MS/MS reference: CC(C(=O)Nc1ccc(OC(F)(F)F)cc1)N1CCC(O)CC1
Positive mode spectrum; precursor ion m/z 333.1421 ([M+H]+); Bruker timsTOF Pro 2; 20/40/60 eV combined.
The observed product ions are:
84.0808 29 C5H10N+
110.0966 83 C7H12N+
128.1075 999 C7H14NO+
333.1425 480 C15H20F3N2O3+
CCS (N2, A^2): 180.2
